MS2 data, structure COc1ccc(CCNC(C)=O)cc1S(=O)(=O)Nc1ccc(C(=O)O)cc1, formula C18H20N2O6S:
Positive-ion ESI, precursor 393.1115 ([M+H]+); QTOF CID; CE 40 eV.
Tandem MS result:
> 30 %: 333.091	120.045	133.066	375.102	121.065	150.092	181.992	316.064	105.070	148.077
5–30 %: 103.055	196.042
